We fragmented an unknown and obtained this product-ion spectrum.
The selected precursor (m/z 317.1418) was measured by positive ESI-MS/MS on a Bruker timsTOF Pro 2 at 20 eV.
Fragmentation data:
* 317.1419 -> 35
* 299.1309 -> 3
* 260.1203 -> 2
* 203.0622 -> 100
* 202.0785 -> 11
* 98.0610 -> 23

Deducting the [M+H]+ adduct from the precursor gives 317.1418 - 1.0073 = 316.1345 Da.
Candidates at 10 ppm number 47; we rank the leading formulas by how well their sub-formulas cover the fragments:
C13H18F2N4O3 -0.5 ppm, 100%
C17H21N2O2P +1.5 ppm, 100%
C16H17FN4O2 +3.1 ppm, 100%
C19H16N4O +6.7 ppm, 100%
C19H16N4O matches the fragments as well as C16H17FN4O2; still, the formula is C16H17FN4O2 (+3.1 ppm, RDBE 10).
Fragment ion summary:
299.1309 C16H16FN4O+, loss of water (H2O)
203.0622 C11H8FN2O+, loss of C5H10N2O
202.0785 C11H9FN3+, loss of C5H9NO2
98.0610 C5H8NO+, loss of C11H10FN3O
Pieces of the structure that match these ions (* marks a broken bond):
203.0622 *C(=O)c1cc(-c2cnn(C)c2)ccc1F
98.0610 *C1(C)CCNC1=O
Verdict: Cn1cc(-c2ccc(F)c(C(=O)NC3(C)CCNC3=O)c2)cn1 (formula C16H17FN4O2).
